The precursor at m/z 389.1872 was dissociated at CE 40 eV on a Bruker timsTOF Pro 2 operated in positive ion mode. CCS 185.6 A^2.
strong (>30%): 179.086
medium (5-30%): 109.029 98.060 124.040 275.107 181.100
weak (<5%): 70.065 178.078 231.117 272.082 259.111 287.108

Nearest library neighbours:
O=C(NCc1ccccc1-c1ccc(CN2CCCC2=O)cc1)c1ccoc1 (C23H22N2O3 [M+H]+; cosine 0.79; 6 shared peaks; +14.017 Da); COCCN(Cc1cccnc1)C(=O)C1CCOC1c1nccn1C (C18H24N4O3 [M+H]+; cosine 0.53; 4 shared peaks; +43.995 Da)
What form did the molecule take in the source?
[M+H]+
Molecular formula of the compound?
C24H24N2O3
Proposed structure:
Cc1occc1C(=O)NCc1ccccc1-c1ccc(CN2CCCC2=O)cc1
